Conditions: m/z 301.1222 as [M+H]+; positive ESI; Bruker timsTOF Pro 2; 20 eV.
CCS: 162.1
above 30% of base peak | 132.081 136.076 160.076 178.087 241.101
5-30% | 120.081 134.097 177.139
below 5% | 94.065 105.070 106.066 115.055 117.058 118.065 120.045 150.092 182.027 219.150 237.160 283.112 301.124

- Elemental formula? C13H20N2O4S
- Translate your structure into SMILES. CCN(C)S(=O)(=O)Nc1ccc(C(C)CC(=O)O)cc1
